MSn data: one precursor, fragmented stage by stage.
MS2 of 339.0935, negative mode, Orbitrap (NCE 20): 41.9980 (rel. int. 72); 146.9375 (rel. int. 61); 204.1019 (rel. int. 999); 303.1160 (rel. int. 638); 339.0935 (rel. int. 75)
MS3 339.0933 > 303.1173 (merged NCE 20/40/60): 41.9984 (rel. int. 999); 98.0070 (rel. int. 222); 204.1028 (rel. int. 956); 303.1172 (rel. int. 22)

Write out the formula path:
C16H20ClN2O2S- -(ClH)-> C16H19N2O2S-
Question: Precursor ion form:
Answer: [M+Cl]-
Question: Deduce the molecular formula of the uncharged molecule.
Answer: C16H20N2O2S
Question: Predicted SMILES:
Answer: C(C)(O)(CCc1ccccc1)CNC(=O)Nc1cccs1
